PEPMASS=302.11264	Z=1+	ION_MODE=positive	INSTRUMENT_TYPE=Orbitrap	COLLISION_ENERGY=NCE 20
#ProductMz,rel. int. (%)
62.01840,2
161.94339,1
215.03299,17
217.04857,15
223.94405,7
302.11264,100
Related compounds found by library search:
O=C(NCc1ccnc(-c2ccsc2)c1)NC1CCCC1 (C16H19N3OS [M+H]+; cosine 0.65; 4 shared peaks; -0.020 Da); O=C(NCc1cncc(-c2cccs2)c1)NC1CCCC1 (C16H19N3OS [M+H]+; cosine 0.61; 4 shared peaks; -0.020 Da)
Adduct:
[M+H]+
Candidate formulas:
C10H24ClN3OS2 (+1.4 ppm), C16H16FN3S (+1.6 ppm), C13H17F2N3OS (-2.2 ppm); 17 CHNOPSFCl formulas within 5 ppm
Candidate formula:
C16H16FN3S
Assign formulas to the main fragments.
217.04857 C13H10FS+; 215.03299 C13H8FS+
Predicted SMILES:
Fc1ccc(Sc2ccccc2CNC2=NCCN2)cc1
